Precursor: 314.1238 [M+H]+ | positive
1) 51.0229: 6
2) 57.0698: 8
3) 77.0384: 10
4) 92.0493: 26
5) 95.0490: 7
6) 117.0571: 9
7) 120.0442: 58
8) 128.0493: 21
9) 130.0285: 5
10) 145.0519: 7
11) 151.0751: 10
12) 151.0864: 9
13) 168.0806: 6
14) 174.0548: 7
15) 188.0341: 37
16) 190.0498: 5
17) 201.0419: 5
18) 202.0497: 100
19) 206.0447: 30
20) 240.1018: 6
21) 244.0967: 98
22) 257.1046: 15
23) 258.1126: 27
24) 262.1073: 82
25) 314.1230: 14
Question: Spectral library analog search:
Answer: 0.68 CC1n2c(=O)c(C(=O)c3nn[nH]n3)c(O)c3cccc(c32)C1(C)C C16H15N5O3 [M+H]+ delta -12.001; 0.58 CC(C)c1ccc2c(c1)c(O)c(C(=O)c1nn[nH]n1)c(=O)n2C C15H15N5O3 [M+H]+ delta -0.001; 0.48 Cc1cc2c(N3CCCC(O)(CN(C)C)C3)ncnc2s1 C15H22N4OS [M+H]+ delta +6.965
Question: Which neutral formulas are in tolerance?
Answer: C10H15F4N5O2 (+1.1 ppm), C15H23NO2S2 (-1.6 ppm), C11H20FNO8 (-2.5 ppm), C15H15N5O3 (-3.1 ppm); 18 CHNOPSFCl formulas within 5 ppm
Question: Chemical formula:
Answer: C15H15N5O3
Question: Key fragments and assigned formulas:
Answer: 244.0967 C14H14NO3+, 202.0497 C11H8NO3+, 188.0341 C10H6NO3+, 128.0493 C9H6N+, 77.0384 C6H5+
Question: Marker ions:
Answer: 77.0384 = phenyl, 57.0698 = butyl cation
Question: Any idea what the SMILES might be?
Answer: CCCCn1c(=O)c(C(=O)c2nn[nH]n2)c(O)c2ccccc21
Question: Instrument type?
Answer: Orbitrap ID-X, MSn scans merged into one pseudo-MS2
Question: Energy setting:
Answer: NCE 20/30/40/60 merged
